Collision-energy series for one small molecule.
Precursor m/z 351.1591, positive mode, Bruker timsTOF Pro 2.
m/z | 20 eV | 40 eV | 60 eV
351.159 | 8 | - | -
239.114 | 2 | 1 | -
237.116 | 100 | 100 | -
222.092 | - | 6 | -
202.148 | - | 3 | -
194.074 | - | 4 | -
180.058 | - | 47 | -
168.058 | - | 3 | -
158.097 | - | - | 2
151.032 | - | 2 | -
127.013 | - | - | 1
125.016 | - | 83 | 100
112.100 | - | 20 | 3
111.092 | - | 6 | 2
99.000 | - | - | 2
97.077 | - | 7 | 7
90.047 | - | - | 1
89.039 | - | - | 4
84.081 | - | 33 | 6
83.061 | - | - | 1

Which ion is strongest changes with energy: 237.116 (C13H18ClN2+) at the low end, 125.016 (C7H6Cl+) at the high end.
{"adduct": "[M+H]+", "fragments": "237.116 C13H18ClN2+; 180.058 C10H11ClN+; 125.016 C7H6Cl+; 112.100 C6H12N2+; 84.081 C5H10N+", "formula": "C17H23ClN4O2", "name": "1-[(2-chlorophenyl)methyl]-4-{1-[3-(methoxymethyl)-1,2,4-oxadiazol-5-yl]ethyl}piperazine", "smiles": "c1(Cl)ccccc1CN1CCN(C(C)c2nc(COC)no2)CC1"}
